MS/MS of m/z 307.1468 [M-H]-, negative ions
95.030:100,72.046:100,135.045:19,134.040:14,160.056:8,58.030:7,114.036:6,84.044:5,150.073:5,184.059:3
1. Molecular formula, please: C16H21FN2O3
2. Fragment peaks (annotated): 160.056 C10H7FN-, 150.073 C9H9FN-, 135.045 C8H7O2-, 134.040 C8H5FN-, 95.030 C6H4F-, 84.044 C4H6NO-, 72.046 C3H6NO-, 58.030 C2H4NO-
3. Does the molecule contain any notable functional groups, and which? carboxylic acid; amide; tertiary amine; benzene ring; pyrrolidine; aryl fluoride
4. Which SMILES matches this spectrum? CN(CCC(=O)O)C(=O)C1CCCN1Cc1ccc(F)cc1
5. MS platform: Bruker timsTOF Pro 2
6. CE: 60 eV
7. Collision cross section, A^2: 174.8
